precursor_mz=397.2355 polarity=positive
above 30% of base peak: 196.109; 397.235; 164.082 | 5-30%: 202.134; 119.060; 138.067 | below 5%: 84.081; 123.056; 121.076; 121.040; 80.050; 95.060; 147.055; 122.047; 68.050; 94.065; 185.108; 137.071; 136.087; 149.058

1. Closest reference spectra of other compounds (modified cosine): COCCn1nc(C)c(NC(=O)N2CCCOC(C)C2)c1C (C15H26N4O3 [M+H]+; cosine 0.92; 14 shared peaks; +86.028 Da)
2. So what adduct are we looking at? [M+H]+
3. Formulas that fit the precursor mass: C26H33FS (-1.2 ppm), C21H28N6O2 (+2.1 ppm), C23H37FS2 (-9.7 ppm); 57 CHNOPSFCl formulas within 10 ppm
4. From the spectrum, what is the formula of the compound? C21H28N6O2
5. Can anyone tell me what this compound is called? N-[1-(2-methoxyethyl)-3,5-dimethyl-1H-pyrazol-4-yl]-4-{1H-pyrrolo[2,3-b]pyridin-3-yl}piperidine-1-carboxamide
6. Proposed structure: COCCn1nc(C)c(NC(=O)N2CCC(c3c[nH]c4ncccc34)CC2)c1C
7. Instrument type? Bruker timsTOF Pro 2
8. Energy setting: 20/40/60 eV combined
9. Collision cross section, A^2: 208.9
